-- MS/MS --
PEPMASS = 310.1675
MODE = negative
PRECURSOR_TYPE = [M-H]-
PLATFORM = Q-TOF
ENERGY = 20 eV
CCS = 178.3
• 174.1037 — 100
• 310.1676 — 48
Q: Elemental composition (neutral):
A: C17H21N5O
Q: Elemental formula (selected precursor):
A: C17H20N5O-
Q: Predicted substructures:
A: amide, benzene ring, imidazole, pyrazole
Q: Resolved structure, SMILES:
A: CCC(NC(=O)Cc1c(C)n[nH]c1C)c1nc2ccccc2[nH]1
